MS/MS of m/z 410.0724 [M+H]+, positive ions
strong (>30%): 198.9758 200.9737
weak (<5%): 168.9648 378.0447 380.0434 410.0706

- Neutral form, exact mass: 409.0637
- Neutral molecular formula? C17H20BrN3O4
- Fragment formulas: 198.9758 C8H8BrO+
- Proposed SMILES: COCCn1nc(C(=O)N(C)Cc2cc(Br)ccc2OC)ccc1=O
- Which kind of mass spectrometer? Bruker timsTOF Pro 2
- Energy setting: 20 eV
- CCS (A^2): 179.2
